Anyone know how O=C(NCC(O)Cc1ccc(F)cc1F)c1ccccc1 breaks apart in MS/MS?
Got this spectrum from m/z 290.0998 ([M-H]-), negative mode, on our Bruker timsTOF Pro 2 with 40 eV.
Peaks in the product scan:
77.039 5 C6H5-
84.009 4 C3H2NO2-
87.023 4 C7H3-
107.031 24
111.027 2
120.043 2 C7H6NO-
127.036 100 C7H5F2-
132.044 7 C8H6NO-
134.060 9 C8H8NO-
135.045 6
144.047 3
146.042 10 C9H5FN-
146.060 4 C9H8NO-
162.056 37 C9H8NO2-
252.083 2 C16H11FNO-
CCS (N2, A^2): 178.3
